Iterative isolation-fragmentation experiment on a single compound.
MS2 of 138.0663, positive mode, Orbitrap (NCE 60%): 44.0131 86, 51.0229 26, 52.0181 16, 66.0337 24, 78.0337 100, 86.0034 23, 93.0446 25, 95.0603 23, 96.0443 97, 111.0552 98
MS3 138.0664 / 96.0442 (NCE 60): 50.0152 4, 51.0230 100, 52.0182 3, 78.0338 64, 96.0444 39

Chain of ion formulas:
C6H8N3O+, minus CH2N2 gives C5H6NO+
Q: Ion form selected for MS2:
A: [M+H]+
Q: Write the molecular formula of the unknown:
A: C6H7N3O
Q: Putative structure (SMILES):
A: NC(=O)c1ccc(N)nc1
Q: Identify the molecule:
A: 6-aminonicotinamide
Q: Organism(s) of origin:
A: Escherichia coli
